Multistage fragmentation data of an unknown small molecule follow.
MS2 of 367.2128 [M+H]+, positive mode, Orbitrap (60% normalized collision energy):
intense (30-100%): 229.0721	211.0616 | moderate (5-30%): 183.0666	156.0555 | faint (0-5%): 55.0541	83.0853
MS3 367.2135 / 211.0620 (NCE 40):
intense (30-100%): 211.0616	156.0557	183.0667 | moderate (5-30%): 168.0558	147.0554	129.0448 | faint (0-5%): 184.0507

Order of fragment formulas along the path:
C21H27N4O2+, minus C10H20O gives C11H7N4O+
{"formula": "C21H26N4O2", "smiles": "CCC(C)OC(=O)c1c(N)n(C2CCCCC2)c2nc3ccccc3nc12", "name": "butan-2-yl 2-amino-1-cyclohexylpyrrolo[3,2-b]quinoxaline-3-carboxylate"}
